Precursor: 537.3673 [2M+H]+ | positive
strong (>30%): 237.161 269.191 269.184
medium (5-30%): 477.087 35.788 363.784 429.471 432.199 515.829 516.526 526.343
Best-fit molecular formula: C14H24N2O3
Note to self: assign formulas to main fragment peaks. 237.161 C13H21N2O2+
Can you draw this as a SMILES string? COC1(CCNC(=O)C2CC(C)CC(=O)N2)CCC1
Instrument: Bruker timsTOF Pro 2
Energy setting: 20 eV
CCS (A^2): 231.6
